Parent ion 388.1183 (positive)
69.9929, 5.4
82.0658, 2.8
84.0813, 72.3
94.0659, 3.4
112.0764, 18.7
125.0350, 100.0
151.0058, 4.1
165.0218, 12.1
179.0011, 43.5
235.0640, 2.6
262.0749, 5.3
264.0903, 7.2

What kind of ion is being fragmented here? [M+H]+. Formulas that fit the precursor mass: C19H13F4N5 (+0.8 ppm), C17H23Cl2N3O3 (-1.6 ppm), C18H18ClN5O3 (+3.1 ppm), C15H22ClN5O3S (-5.6 ppm); 132 CHNOPSFCl formulas within 10 ppm. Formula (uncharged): C18H18ClN5O3. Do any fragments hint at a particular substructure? 84.0813 = tetrahydropyridinium (piperidine type). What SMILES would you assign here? Cc1cc(NC(=O)N2CCCC(c3nc(-c4ccc(Cl)cc4)no3)C2)no1. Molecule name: 3-[3-(4-chlorophenyl)-1,2,4-oxadiazol-5-yl]-N-(5-methyl-1,2-oxazol-3-yl)piperidine-1-carboxamide. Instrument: Bruker timsTOF Pro 2. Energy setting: 40 eV. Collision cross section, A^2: 183.6.
